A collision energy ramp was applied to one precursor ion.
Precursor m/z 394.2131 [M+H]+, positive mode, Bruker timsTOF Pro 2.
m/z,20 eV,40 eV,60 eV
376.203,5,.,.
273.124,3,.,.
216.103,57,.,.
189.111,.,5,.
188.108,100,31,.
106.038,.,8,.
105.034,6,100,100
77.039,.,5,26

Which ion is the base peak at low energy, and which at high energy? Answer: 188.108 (C12H14NO+) and 105.034 (C7H5O+), respectively.
Q: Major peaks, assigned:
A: 216.103 C13H14NO2+; 188.108 C12H14NO+; 105.034 C7H5O+; 77.039 C6H5+
Q: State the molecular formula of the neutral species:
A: C23H27N3O3
Q: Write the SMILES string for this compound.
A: CC1(C(=O)NCC(=O)NCCc2ccccc2)CCCN1C(=O)c1ccccc1
Q: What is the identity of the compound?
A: 2-[(1-benzoyl-2-methylpyrrolidin-2-yl)formamido]-N-(2-phenylethyl)acetamide
